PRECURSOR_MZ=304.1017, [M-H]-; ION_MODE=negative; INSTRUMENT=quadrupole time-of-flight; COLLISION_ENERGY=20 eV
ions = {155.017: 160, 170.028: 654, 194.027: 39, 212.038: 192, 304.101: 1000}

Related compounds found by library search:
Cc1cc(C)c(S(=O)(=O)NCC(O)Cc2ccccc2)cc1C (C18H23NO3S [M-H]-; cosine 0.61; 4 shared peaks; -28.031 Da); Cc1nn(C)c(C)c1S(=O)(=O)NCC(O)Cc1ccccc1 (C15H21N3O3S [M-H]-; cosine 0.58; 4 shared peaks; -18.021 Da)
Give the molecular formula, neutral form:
C16H19NO3S
What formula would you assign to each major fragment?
212.038 C9H10NO3S-; 170.028 C7H8NO2S-; 155.017 C7H7O2S-
Substructure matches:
alcohol; sulfonamide; benzene ring
Structure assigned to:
N-[(2R)-1-hydroxy-3-phenylpropan-2-yl]-2-methylbenzene-1-sulfonamide
Canonical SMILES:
Cc1ccccc1S(=O)(=O)NC(CO)Cc1ccccc1
